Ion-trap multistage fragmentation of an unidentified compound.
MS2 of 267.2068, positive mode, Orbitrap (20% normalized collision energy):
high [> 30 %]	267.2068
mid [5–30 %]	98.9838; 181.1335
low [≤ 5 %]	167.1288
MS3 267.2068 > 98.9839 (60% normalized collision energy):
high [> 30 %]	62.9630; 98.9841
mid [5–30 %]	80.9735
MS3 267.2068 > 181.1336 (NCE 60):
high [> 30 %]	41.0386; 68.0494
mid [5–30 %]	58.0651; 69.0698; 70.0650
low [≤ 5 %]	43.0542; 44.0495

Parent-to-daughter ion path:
C15H27N2O2+ -(C5H10O)-> C10H17N2O+
Q: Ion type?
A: [M+H]+
Q: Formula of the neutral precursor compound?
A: C15H26N2O2
Q: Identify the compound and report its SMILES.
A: CC(C)C1COC(C(C)(C)C2=NC(C(C)C)CO2)=N1
